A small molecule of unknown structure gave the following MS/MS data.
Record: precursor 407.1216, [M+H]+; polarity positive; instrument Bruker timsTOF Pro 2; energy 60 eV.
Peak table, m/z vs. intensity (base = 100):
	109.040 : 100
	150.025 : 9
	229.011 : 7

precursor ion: C18H23N4O3S2+
fragments: 150.025 C7H6N2S+, 109.040 C5H5N2O+
formula: C18H22N4O3S2
groups: amide, benzene ring, pyrazole, thiazole
smiles: CCC(CC)n1nc(C)cc1C(=O)Nc1nc2ccc(S(C)(=O)=O)cc2s1
name: N-(6-methanesulfonyl-1,3-benzothiazol-2-yl)-3-methyl-1-(pentan-3-yl)-1H-pyrazole-5-carboxamide
